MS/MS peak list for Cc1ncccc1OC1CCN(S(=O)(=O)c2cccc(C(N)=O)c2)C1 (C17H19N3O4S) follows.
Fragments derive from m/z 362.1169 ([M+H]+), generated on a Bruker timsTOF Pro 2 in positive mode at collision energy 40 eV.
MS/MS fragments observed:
- Tall (30-100%): 110.0605 [C6H8NO+]
- Medium (5-30%): 92.0500 [C6H6N+] / 120.0448 [C7H6NO+]
- Short (0-5%): 103.0183 [C7H3O+] / 184.0068 [C7H6NO3S+] / 253.0644 [C11H13N2O3S+]
